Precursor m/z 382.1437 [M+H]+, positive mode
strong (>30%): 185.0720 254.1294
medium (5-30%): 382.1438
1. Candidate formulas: C17H29ClFNOS2 (+0.3 ppm), C17H21ClFN5O2 (-0.9 ppm), C20H20ClN5O (+2.1 ppm), C22H20FNO4 (-3.2 ppm), C20H25ClFNOS (+9.1 ppm); 109 CHNOPSFCl formulas within 10 ppm
2. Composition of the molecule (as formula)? C20H20ClN5O
3. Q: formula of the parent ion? C20H21ClN5O+
4. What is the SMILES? Cc1nn(-c2ccccc2)cc1C(=O)N1CCN(c2ccncc2Cl)CC1
5. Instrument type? Bruker timsTOF Pro 2
6. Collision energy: 40 eV
7. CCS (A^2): 197.9
